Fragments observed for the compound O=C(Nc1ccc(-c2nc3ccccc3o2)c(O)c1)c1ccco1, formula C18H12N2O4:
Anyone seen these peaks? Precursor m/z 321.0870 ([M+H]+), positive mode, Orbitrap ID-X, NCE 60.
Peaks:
strong (>30%): 95.013 158.060 228.066 253.061
medium (5-30%): 65.038 94.029 182.060 186.055 210.055 226.074 227.082 321.087
